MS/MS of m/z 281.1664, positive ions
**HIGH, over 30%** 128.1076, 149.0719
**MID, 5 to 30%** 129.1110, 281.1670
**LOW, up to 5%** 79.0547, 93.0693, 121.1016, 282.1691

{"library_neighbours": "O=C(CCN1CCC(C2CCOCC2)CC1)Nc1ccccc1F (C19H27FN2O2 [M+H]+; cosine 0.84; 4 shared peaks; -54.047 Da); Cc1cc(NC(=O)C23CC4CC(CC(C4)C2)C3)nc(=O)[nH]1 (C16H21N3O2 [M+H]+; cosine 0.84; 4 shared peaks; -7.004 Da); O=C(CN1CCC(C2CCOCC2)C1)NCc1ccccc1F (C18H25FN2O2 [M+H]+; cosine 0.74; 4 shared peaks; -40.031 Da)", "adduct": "[M+H]+", "neutral_mass": "280.1587", "formula": "C15H21FN2O2", "fragments": "128.1076 C7H14NO+", "groups": "amide, tertiary amine, benzene ring, morpholine, aryl fluoride", "smiles": "Cc1ccc(NC(=O)C(C)N2CCOC(C)C2)cc1F", "instrument": "Bruker timsTOF Pro 2", "collision_energy": "20 eV", "ccs": "169.3"}
